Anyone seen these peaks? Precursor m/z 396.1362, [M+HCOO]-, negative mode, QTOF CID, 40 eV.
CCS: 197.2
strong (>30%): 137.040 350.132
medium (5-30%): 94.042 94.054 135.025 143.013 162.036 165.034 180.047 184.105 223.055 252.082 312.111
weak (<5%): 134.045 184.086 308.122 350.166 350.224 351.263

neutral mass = 351.1383
precursor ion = C21H19FN3O4-
fragments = 350.132 C20H17FN3O2-, 312.111 C20H14N3O-, 308.122 C18H15FN3O-, 184.086 C11H10N3-, 180.047 C9H7FNO2-, 162.036 C9H5FNO-, 143.013 C9H3O2-, 94.054 C5H6N2-
neutral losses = CH2O2 (formic acid from the adduct) to 350.132
formula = C20H18FN3O2
rdbe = 13
groups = amide; benzene ring; pyrazole; aryl fluoride
smiles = O=C(NCc1cnn(Cc2ccccc2)c1)C1Cc2cc(F)ccc2O1
